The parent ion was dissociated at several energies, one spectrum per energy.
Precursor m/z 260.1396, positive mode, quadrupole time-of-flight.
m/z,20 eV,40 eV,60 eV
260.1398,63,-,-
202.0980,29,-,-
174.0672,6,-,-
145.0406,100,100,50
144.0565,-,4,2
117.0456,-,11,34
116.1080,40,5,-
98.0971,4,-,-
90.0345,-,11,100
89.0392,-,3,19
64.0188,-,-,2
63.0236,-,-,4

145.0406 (C8H5N2O+) rules the low-energy spectrum, and 90.0345 (C6H4N+) rules the high-energy one.
Adduct	[M+H]+
Fragments	202.0980 C11H12N3O+; 145.0406 C8H5N2O+; 117.0456 C7H5N2+; 116.1080 C6H14NO+; 90.0345 C6H4N+
Formula	C14H17N3O2
Smiles	CC1COCCCN1C(=O)c1n[nH]c2ccccc12
